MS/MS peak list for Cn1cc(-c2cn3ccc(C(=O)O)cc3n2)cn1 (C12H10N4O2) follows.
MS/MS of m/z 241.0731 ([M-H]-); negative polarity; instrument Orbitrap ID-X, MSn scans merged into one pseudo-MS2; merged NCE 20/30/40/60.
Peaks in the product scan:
50.0034 -- 4
91.0299 -- 5
104.0378 -- 11
128.0377 -- 5
141.0455 -- 9
154.0406 -- 14
155.0485 -- 42
168.0562 -- 3
170.0719 -- 34
181.0514 -- 26
182.0592 -- 28
194.0592 -- 7
195.0670 -- 9
197.0825 -- 100
241.0720 -- 14
